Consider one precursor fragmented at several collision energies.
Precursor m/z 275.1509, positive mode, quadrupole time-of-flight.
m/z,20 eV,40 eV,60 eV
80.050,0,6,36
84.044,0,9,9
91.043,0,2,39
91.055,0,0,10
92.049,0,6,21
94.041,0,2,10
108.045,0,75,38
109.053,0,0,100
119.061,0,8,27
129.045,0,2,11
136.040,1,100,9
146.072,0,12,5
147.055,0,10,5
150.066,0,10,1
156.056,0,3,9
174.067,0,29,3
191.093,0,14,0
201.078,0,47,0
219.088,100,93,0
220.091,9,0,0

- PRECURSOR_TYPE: [M+H]+
- Molecular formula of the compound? C14H18N4O2
- Give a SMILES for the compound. Cc1cc(C(=O)Nc2cnn(C(C)(C)C)c2)cc(O)n1
